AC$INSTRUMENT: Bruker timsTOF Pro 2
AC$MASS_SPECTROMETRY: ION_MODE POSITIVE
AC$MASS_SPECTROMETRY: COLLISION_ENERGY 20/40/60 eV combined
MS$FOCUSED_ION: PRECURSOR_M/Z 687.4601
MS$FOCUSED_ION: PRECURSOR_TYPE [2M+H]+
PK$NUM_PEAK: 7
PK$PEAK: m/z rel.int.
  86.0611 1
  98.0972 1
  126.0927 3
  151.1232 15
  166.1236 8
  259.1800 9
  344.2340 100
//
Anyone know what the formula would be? C20H29N3O2
In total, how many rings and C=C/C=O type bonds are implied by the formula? 8
Best-matching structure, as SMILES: Cc1c(NC(=O)C2CCC(NC(=O)C3CC3)CC2)cccc1N(C)C
